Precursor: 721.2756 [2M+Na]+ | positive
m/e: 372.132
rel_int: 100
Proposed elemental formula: C20H19N3O3. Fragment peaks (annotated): 372.132 C20H19N3NaO3+. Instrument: Bruker timsTOF Pro 2. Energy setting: 40 eV. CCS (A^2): 263.1.
